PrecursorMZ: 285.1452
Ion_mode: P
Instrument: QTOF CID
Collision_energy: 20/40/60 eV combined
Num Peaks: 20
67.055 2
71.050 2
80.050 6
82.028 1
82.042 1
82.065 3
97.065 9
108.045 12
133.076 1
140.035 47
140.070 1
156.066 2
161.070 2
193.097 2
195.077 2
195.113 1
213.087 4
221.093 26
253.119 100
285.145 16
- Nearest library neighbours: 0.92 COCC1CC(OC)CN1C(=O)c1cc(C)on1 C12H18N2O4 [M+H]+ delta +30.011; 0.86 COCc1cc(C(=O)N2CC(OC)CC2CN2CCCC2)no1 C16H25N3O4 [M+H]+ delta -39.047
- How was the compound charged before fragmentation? [M+H]+
- Which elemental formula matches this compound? C13H20N2O5
- Fragment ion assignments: 253.119 C12H17N2O4+, 221.093 C11H13N2O3+, 140.035 C6H6NO3+
- Which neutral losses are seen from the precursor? CH4O (methanol) to 253.119
- Structural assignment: COCc1cc(C(=O)N2CC(OC)CC2COC)no1
- Can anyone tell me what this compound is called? 3-[(2S,4R)-4-methoxy-2-(methoxymethyl)pyrrolidine-1-carbonyl]-5-(methoxymethyl)-1,2-oxazole
